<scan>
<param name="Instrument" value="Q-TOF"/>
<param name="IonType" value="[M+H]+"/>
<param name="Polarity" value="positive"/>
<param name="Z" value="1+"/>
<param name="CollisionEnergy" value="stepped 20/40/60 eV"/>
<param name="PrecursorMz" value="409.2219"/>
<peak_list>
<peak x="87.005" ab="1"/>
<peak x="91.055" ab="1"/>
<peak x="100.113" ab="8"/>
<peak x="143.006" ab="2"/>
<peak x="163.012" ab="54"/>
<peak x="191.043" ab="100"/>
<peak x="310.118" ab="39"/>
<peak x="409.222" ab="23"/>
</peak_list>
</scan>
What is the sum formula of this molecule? C21H27F3N4O. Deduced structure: CCn1cc(C(=O)NCC(c2ccccc2)N2CCC(C)CC2)c(C(F)(F)F)n1. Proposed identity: 1-ethyl-N-[2-(4-methylpiperidin-1-yl)-2-phenylethyl]-3-(trifluoromethyl)-1H-pyrazole-4-carboxamide.
